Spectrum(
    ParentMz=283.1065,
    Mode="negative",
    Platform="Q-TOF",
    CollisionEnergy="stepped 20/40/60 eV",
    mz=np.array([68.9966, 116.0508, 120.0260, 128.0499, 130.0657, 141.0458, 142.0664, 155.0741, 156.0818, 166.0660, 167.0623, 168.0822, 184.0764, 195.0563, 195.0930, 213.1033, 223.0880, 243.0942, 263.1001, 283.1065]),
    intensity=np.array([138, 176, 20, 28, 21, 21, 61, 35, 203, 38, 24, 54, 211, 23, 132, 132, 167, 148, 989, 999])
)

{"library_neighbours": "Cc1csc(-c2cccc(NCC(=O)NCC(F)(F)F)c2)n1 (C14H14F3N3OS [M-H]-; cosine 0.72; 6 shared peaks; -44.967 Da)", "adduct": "[M-H]-", "formula": "C14H15F3N2O", "fragments": "263.1001 C14H13F2N2O-; 223.0880 C14H11N2O-; 184.0764 C12H10NO-; 156.0818 C11H10N-; 116.0508 C8H6N-", "neutral_losses": "FH (hydrogen fluoride) to 263.1001", "groups": "amide, benzene ring, indole, trifluoromethyl", "smiles": "FC(F)(F)CNC(=O)CCCc1c[nH]c2ccccc12"}
